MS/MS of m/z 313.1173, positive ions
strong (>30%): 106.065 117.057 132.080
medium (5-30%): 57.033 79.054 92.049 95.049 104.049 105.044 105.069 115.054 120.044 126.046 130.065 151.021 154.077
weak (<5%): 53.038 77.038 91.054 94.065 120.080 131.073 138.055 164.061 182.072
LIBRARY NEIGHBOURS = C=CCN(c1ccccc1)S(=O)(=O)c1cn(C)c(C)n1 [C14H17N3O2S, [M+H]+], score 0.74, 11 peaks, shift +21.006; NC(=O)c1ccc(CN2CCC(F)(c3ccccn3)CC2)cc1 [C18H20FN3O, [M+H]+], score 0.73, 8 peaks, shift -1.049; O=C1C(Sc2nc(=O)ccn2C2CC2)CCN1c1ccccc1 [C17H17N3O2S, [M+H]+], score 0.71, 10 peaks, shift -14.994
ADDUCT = [M+H]+
NEUTRAL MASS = 312.1110
FORMULA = C17H16N2O4
FRAGMENTS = 132.080 C9H10N+; 120.044 C7H6NO+; 117.057 C8H7N+; 106.065 C7H8N+; 92.049 C6H6N+
DIAGNOSTIC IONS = 77.038 = phenyl
RDBE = 11
SMILES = O=C(Nc1ccccc1)OCC1CN(c2ccccc2)C(=O)O1
NAME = (2-oxo-3-phenyl-1,3-oxazolidin-5-yl)methyl phenylcarbamate
INSTRUMENT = Orbitrap ID-X
COLLISION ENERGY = 60% (normalized)
